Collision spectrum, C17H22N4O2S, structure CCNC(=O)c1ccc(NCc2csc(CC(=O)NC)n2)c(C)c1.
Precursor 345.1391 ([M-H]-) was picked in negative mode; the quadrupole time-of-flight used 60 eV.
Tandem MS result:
big peaks (30-100%) | 106.0659, 177.1039
mid-size peaks (5-30%) | 97.0424
small peaks (0-5%) | 65.9970, 116.0548, 120.0826, 142.0646, 168.0843
